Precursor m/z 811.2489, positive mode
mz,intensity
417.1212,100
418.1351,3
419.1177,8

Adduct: [2M+Na]+
Formula: C17H22N4O5S
Instrument: Bruker timsTOF Pro 2
Collision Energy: stepped 20/40/60 eV
